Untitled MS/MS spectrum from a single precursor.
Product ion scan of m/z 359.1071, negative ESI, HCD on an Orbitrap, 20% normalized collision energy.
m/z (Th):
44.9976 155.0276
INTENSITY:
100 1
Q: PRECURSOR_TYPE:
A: [M+HCOO]-
Q: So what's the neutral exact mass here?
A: 314.1089
Q: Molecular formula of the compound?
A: C17H18N2O2S
Q: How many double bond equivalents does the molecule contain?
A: 10
Q: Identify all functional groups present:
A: urea; benzene ring; furan; thiophene
Q: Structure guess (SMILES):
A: CC(Cc1cc2ccccc2o1)NC(=O)NCc1cccs1
